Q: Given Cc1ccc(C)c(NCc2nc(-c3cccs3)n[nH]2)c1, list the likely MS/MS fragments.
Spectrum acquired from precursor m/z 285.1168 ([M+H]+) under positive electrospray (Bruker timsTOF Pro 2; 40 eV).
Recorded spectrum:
[
105.0704; 6%
106.0653; 35%
109.0108; 6%
110.0062; 100%
120.0810; 21%
121.0889; 80%
125.0167; 4%
134.0969; 16%
136.0220; 2%
152.0281; 23%
164.0282; 26%
]
